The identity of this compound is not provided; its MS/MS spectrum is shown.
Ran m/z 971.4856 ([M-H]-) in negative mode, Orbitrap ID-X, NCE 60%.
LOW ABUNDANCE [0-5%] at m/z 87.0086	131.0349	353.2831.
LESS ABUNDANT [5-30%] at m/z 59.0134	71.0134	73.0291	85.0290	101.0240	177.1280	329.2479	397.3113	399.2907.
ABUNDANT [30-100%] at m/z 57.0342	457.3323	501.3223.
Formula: C48H76O20
Name: Isochiisanoside
Smiles: CC1OC(OC2C(CO)OC(OCC3OC(OC(=O)C45CCC(C(=C)C)C4C4CC(O)C6C7(C)C(CC(=O)O)OC(C)(C)C7CCC6(C)C4(C)CC5)C(O)C(O)C3O)C(O)C2O)C(O)C(O)C1O
Main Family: Araliaceae
